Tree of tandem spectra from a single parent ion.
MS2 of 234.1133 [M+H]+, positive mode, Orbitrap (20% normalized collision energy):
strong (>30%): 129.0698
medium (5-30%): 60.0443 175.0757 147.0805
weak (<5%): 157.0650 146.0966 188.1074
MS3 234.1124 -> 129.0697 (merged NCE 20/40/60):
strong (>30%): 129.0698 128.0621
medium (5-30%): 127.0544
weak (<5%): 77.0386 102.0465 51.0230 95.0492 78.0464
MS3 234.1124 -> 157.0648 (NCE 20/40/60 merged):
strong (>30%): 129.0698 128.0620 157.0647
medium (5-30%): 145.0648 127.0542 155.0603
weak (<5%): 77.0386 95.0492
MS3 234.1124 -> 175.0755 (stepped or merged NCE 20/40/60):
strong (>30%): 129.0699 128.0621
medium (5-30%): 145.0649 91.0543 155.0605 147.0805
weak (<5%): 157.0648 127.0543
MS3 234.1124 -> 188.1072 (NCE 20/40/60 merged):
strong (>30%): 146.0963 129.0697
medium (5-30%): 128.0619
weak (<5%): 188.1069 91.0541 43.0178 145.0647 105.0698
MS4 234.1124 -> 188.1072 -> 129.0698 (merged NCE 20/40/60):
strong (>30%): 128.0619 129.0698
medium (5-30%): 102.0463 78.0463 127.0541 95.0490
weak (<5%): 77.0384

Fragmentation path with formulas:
C13H16NO3+ -(C3H7NO3)-> C10H9+
C13H16NO3+ -(C2H7NO2)-> C11H9O+
C13H16NO3+ -(C2H5NO)-> C11H11O2+
C13H16NO3+ -(CH2O2)-> C12H14NO+ -(C2H5NO)-> C10H9+
Q: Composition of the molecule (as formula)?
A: C13H15NO3
Q: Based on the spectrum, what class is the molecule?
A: Benzenoids / Naphthalenes
Q: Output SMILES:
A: CC(=O)NC1(C(=O)O)CCCc2ccccc21
